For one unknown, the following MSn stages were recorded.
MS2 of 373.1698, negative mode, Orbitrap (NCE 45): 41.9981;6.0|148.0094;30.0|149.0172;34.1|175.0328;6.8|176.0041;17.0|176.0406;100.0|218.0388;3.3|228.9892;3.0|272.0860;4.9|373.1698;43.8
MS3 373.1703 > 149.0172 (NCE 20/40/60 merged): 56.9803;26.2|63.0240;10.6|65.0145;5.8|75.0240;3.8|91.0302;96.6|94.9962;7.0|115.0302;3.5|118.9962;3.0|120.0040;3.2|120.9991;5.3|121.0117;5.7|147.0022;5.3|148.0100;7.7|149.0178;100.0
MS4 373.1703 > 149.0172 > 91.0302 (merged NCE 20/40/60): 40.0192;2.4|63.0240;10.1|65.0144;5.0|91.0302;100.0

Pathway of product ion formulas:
C19H25N4O2S- -(C12H20N2O2)-> C7H5N2S- -(C2H2S)-> C5H3N2-
Which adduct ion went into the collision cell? [M-H]-
Formula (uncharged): C19H26N4O2S
Report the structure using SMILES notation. CC(NC(=O)c1ccc(-c2ccn[nH]2)s1)C1(N2CCOCC2)CCCC1
